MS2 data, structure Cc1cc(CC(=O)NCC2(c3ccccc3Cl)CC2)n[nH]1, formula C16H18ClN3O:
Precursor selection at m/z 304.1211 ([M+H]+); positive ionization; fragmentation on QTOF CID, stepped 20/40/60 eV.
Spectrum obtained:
mz | INTENSITY | annotation
95.060 | 100.0 | C5H7N2+
115.055 | 21.8 | C9H7+
123.056 | 50.6 | C6H7N2O+
125.016 | 30.5 | C7H6Cl+
127.054 | 7.0 | C10H7+
128.062 | 19.2 | C10H8+
129.070 | 51.7 | C10H9+
130.078 | 59.2 | C10H10+
137.016 | 8.8 | C8H6Cl+
140.082 | 33.8 | C6H10N3O+
165.047 | 43.3 | C10H10Cl+
182.074 | 28.8 | C10H13ClN+
304.121 | 27.2 | C16H19ClN3O+
